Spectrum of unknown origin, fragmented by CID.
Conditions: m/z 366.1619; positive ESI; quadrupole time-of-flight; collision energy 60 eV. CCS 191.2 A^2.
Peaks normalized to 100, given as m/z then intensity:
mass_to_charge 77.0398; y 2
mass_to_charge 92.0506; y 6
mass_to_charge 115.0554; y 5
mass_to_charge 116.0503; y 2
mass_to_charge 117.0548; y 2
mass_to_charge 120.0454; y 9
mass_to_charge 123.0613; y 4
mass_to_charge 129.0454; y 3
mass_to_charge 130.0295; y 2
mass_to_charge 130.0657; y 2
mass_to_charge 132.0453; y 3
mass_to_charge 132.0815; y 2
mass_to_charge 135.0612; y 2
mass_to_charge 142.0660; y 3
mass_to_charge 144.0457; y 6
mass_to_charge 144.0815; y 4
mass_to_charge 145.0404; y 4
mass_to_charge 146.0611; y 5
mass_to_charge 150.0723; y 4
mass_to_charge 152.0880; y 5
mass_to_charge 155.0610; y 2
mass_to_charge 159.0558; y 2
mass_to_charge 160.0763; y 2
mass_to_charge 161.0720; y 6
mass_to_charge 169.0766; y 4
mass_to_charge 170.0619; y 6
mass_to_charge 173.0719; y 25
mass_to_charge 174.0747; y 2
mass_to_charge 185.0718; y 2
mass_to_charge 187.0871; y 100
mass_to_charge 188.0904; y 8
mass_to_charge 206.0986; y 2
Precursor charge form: [M+H]+
Based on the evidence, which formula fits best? C21H20FN3O2
What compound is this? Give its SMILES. O=C(CCCc1nc2ccccc2c(=O)[nH]1)N1CCc2ccc(F)cc2C1
What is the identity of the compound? 2-[4-(7-fluoro-1,2,3,4-tetrahydroisoquinolin-2-yl)-4-oxobutyl]-3,4-dihydroquinazolin-4-one
